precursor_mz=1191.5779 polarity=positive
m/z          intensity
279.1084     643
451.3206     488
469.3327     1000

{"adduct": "[M+H-H2O]+", "neutral_mass": "1208.5826", "formula": "C57H92O27", "class": "Lipids and lipid-like molecules > Prenol lipids > Terpene glycosides", "smiles": "CC1OC(OC2C(OC(=O)C34CCC(C)(C)CC3C3=CCC5C6(C)CC(O)C(OC7OC(CO)C(O)C(O)C7O)C(C)(CO)C6C(O)CC5(C)C3(C)CC4)OCC(O)C2O)C(O)C(O)C1OC1OCC(O)C(OC2OCC(O)(CO)C2O)C1O", "name": "Butyroside A", "main_family": "Sapotaceae", "instrument": "Orbitrap ID-X", "collision_energy": "NCE 15"}
